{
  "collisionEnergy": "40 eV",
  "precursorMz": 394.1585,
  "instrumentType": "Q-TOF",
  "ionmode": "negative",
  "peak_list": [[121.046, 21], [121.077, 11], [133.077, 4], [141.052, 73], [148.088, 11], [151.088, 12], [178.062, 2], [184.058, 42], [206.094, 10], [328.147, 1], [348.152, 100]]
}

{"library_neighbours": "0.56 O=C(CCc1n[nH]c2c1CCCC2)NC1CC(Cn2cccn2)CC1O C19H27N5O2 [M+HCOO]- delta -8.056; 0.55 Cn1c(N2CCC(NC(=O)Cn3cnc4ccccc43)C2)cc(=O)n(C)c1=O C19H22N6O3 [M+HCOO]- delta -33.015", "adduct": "[M+HCOO]-", "formula": "C18H21F2N3O2", "precursor_ion": "C19H22F2N3O4-", "fragments": "348.152 C18H20F2N3O2-, 184.058 C9H8F2NO-, 151.088 C8H11N2O-, 141.052 C8H7F2-, 121.046 C8H6F-", "smiles": "Cn1cc(C2OCCC2CNC(=O)c2ccc(C(C)(F)F)cc2)cn1"}
